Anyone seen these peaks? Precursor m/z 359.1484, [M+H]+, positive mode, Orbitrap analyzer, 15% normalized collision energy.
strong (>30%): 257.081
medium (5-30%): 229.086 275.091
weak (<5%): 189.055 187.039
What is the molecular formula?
C20H22O6
Molecular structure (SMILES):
C=C1COC(c2c(OC)ccc3ccc(=O)oc23)C1OC(=O)CC(C)C
